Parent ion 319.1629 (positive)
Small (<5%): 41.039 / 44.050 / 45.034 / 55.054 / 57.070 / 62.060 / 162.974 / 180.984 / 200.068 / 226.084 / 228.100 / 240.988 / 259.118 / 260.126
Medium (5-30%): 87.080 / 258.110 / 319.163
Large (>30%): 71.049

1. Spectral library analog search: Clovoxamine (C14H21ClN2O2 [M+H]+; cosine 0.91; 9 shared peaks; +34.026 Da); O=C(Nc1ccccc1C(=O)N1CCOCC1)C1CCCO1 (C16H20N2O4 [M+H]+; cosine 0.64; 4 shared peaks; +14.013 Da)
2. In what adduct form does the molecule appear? [M+H]+
3. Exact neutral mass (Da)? 318.1555
4. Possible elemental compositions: C15H21F3N2O2 (+0.3 ppm), C20H24ClF (+1.8 ppm), C7H24Cl2N10 (-2.0 ppm), C10H22ClF3N6 (+3.0 ppm), C18H23FN2S (-3.1 ppm); 17 CHNOPSFCl formulas within 5 ppm
5. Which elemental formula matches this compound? C15H21F3N2O2
6. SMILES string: N(OCCN)=C(CCCCOC)c1ccc(C(F)(F)F)cc1
7. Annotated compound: fluvoxamine
8. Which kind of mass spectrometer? Orbitrap ID-X
9. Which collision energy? NCE 15
